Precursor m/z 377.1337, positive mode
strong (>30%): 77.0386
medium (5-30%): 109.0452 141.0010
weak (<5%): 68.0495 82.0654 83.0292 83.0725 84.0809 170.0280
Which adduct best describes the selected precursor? [M+H]+
Mass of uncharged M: 376.1257
Which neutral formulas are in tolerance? C19H21FN2O3S (+1.9 ppm), C12H29N2O5PS2 (+2.3 ppm), C13H17N10O2P (-2.5 ppm), C9H16F4N8O4 (+8.9 ppm); 129 CHNOPSFCl formulas within 10 ppm
Based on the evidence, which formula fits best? C19H21FN2O3S
Identify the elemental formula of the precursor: C19H22FN2O3S+
Which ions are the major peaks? 141.0010 C6H5O2S+, 109.0452 C7H6F+, 84.0809 C5H10N+, 82.0654 C5H8N+, 77.0386 C6H5+
Which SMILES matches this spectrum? O=C(NCc1cccc(F)c1)C1CCCN(S(=O)(=O)c2ccccc2)C1
Which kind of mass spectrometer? Bruker timsTOF Pro 2
Which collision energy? 60 eV
Collision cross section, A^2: 185.2
